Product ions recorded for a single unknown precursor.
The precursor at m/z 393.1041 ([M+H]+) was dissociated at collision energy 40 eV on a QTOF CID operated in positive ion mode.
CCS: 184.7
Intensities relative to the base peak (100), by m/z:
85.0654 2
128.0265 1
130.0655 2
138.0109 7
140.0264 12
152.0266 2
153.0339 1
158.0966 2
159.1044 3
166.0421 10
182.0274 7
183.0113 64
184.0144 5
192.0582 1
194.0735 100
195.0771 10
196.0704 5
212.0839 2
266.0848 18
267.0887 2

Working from [M+H]+: M = 393.1041 - 1.0073 = 392.0968 Da.
Taking C19H21ClN2O3S from the 188 candidates at 10 ppm (+1.7 ppm error, RDBE 10).
Interpretation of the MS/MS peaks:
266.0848 C13H16NO3S+, loss of C6H6ClN
194.0735 C11H13ClN+, loss of C8H9NO3S
183.0113 C8H7O3S+, loss of C11H15ClN2
166.0421 C9H9ClN+, loss of C10H13NO3S
140.0264 C7H7ClN+, loss of C12H15NO3S
Which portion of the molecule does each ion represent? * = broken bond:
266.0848 *CCCC(C*)NC(=O)c1ccccc1S(C)(=O)=O
194.0735 *C1CCCN(c2ccccc2Cl)C1
183.0113 *C(=O)c1ccccc1S(C)(=O)=O
Structure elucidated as C1C(NC(=O)c2ccccc2S(C)(=O)=O)CCCN1c1ccccc1Cl; its formula is C19H21ClN2O3S.
